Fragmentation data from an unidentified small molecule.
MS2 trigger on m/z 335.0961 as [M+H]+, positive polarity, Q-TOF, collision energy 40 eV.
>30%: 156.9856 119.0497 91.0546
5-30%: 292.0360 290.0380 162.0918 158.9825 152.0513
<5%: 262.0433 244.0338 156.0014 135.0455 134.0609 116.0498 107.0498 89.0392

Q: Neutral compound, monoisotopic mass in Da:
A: 334.0884
Q: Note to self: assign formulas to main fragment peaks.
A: 156.9856 C7H3ClFO+, 119.0497 C8H7O+, 91.0546 C7H7+
Q: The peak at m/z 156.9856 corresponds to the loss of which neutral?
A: C10H14N2O
Q: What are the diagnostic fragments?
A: 91.0546 = benzyl/tropylium
Q: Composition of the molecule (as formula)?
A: C17H16ClFN2O2
Q: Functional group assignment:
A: amide; benzene ring; aryl fluoride; aryl chloride
Q: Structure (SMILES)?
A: CCNC(=O)c1cccc(CNC(=O)c2cc(Cl)ccc2F)c1
